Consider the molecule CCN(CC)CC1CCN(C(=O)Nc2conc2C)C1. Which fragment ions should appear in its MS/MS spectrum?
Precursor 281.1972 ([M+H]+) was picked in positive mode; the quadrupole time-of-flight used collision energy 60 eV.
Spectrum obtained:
67.0540 2 C5H7+
68.0498 5 C4H6N+
82.0655 7 C5H8N+
84.0814 10 C5H10N+
86.0969 100 C5H12N+
CCS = 165.8
